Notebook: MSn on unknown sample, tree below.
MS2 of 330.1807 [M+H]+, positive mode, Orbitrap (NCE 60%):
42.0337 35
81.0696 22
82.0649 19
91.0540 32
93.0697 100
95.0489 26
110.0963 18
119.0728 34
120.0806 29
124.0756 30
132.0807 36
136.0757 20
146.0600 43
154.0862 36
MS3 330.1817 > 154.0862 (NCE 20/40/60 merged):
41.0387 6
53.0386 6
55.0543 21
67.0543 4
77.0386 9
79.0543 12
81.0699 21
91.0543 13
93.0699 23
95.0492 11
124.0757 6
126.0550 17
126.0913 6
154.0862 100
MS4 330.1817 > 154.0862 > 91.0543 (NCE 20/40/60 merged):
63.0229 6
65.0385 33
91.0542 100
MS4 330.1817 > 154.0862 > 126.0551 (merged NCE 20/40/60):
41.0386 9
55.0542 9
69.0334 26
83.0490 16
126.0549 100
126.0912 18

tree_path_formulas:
C18H24N3O3+ -(C10H12N2O)-> C8H12NO2+ -(CH5NO2)-> C7H7+
C18H24N3O3+ -(C10H12N2O)-> C8H12NO2+ -(C2H4)-> C6H8NO2+
Elemental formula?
C18H23N3O3
Deduced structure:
O=C(NCC(=O)N1CCc2ccccc21)N1CCC2(CCO2)CC1
